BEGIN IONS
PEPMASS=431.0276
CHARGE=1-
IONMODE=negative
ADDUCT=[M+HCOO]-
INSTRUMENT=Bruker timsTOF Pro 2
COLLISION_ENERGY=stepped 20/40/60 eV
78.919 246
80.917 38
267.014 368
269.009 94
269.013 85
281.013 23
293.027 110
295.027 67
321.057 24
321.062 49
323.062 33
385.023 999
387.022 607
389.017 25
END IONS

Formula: C15H19BrN2O3S
Neutral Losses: CH2O2 (formic acid from the adduct) to 385.023
Diagnostic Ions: 78.919 = bromide
Smiles: O=C(CN1CCS(=O)(=O)CC1)NC1(c2ccc(Br)cc2)CC1
